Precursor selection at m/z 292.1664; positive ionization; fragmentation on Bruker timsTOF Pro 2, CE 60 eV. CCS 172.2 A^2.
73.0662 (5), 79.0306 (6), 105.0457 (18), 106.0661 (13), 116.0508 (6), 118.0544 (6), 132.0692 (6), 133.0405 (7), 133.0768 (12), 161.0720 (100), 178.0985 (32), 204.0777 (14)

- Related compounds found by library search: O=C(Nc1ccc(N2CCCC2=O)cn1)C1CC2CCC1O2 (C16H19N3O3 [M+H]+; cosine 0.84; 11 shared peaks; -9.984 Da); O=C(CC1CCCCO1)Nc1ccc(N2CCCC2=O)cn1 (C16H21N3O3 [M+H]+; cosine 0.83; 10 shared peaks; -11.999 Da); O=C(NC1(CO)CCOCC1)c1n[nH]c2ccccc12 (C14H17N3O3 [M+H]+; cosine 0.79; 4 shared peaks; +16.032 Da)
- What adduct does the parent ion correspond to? [M+H]+
- What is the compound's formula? C15H21N3O3
- Fragment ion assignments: 178.0985 C9H12N3O+; 161.0720 C9H9N2O+; 105.0457 C6H5N2+
- SMILES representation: COC(C)(C)CC(=O)Nc1ccc(N2CCCC2=O)cn1
- Which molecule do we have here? 3-methoxy-3-methyl-N-[5-(2-oxopyrrolidin-1-yl)pyridin-2-yl]butanamide
